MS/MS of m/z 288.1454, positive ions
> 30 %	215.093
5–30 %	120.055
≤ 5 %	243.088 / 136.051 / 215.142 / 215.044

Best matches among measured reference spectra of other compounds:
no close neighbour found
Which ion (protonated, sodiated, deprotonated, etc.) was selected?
[M+H]+
Theoretical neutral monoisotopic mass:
287.1382
Which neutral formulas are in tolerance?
C10H22FNO7 (+0.3 ppm), C14H17N5O2 (-0.4 ppm), C13H21NO6 (+4.3 ppm); 10 CHNOPSFCl formulas within 5 ppm
Top-ranked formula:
C14H17N5O2
Propose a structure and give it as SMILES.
CN(C)C(=O)C1CCCN1C(=O)c1nccn2ccnc12
Instrument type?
Orbitrap ID-X
Energy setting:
30% (normalized)
